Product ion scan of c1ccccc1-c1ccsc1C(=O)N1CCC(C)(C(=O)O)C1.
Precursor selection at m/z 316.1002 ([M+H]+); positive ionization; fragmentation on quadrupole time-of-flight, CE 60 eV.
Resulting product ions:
strong (>30%): 115.0551
medium (5-30%): 159.0273 187.0222
weak (<5%): 158.0189
CCS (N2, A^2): 169.4
